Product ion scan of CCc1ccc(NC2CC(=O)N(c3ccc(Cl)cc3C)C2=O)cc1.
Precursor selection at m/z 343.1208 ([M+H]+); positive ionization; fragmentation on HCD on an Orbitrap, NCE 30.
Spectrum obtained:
M/Z	Rel. Int. [%]	label
106.0650	18	C7H8N+
121.0885	100	C8H11N+
122.0963	2	C8H12N+
132.0807	11	C9H10N+
148.1118	4	C10H14N+
160.0757	2	C10H10NO+
174.0914	16	C11H12NO+
180.0211	4	C9H7ClNO+
222.0318	3	C11H9ClNO2+
315.1259	2	C18H20ClN2O+
325.1103	4	C19H18ClN2O+
343.1209	2	C19H20ClN2O2+
